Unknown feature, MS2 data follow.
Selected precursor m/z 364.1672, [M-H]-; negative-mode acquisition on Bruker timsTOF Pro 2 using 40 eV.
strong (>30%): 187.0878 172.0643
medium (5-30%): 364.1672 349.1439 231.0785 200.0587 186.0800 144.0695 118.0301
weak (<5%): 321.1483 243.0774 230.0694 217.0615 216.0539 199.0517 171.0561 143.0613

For [M-H]- the neutral molecule weighs 364.1672 + 1.0073 = 365.1745.
Mass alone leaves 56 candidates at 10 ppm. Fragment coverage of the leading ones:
C14H23N9OS -0.4 ppm, 98%
C21H23N3O3 +1.5 ppm, 100%
C18H24FN3O4 -1.7 ppm, 100%
Tied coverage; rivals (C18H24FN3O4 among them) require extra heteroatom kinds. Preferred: C21H23N3O3, +1.5 ppm, RDBE 12.
Interpretation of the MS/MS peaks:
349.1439 C20H19N3O3-, loss of a methyl radical (CH3)
231.0785 C12H11N2O3-, loss of C9H11N
200.0587 C11H8N2O2-, loss of C10H14NO
187.0878 C11H11N2O-, loss of C10H11NO2
186.0800 C11H10N2O-, loss of C10H12NO2
172.0643 C10H8N2O-, loss of C11H14NO2
144.0695 C9H8N2-, loss of C12H14NO3
143.0613 C9H7N2-, loss of C12H15NO3
Putative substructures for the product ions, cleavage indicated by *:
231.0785 *OC(=O)c1nc(-c2cccc(OC)c2)[nH]c1C
187.0878 *c1nc(-c2cccc(OC)c2)[nH]c1C
186.0800 *c1nc(-c2cccc(OC)c2)[nH]c1C
The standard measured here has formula C21H23N3O3 and structure C(CCc1cccc(C)n1)OC(=O)c1nc(-c2cccc(OC)c2)[nH]c1C.
A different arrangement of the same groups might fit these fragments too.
